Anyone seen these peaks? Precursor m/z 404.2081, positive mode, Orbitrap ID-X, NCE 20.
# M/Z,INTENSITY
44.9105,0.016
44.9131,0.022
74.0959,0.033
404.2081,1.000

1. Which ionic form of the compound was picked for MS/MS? [M+H]+
2. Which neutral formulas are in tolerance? C23H25N5O2 (0.0 ppm), C20H34FNO2S2 (-1.7 ppm), C22H29NO6 (+3.3 ppm), C20H31F2NO3S (+3.8 ppm), C16H30FN7S2 (+5.0 ppm); 41 CHNOPSFCl formulas within 5 ppm
3. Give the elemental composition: C23H25N5O2
4. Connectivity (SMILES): Cc1cc(C)c(N2CC(C(=O)NCc3ccnc(-n4ccnc4)c3)CC2=O)c(C)c1
